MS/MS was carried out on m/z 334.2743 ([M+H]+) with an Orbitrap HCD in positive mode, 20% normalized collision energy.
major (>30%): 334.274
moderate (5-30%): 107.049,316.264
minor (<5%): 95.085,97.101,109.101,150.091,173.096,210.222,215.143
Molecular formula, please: C21H35NO2
Identified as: 4-[(E)-3-Hydroxy-8,10-dimethyl-2-(methylamino)dodec-6-enyl]phenol
What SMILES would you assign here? CCC(C)CC(C)C=CCCC(O)C(Cc1ccc(O)cc1)NC
Family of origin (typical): Microascaceae
